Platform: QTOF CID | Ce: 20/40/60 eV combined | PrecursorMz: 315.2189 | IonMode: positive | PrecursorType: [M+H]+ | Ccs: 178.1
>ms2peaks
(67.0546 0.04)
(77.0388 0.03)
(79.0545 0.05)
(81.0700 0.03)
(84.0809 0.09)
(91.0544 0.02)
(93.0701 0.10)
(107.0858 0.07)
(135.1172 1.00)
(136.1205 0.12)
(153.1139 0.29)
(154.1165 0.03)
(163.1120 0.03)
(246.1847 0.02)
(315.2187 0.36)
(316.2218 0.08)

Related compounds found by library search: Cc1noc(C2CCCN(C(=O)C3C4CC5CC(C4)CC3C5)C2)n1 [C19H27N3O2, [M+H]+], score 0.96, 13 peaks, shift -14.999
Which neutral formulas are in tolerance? C10H28ClFN8 (+2.1 ppm), C18H26N4O (+3.1 ppm), C12H28F2N4O3 (-4.2 ppm), C18H34S2 (+4.6 ppm); 13 CHNOPSFCl formulas within 10 ppm
Top-ranked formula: C18H26N4O
Determine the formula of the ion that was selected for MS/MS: C18H27N4O+
Suggested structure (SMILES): O=C(C1C2CC3CC(C2)CC1C3)N1CCC(n2cncn2)CC1
